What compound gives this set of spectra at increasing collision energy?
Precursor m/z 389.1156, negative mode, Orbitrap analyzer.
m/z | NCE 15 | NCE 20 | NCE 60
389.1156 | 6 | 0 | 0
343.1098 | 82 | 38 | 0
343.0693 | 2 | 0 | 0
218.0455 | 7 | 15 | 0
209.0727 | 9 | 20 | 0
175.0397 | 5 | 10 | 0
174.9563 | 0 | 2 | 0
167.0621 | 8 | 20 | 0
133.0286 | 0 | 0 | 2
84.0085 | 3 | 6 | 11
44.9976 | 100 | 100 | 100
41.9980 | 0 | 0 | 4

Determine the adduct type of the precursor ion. [M+HCOO]-
Write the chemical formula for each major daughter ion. 343.1098 C18H16FN2O4-; 218.0455 C11H8NO4-; 209.0727 C10H10FN2O2-; 175.0397 C10H7O3-; 167.0621 C8H8FN2O-; 84.0085 C3H2NO2-
Give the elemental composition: C18H17FN2O4
SMILES: O=C(NCc1ccc(F)cc1)NCC(O)c1ccc(-c2ccco2)o1
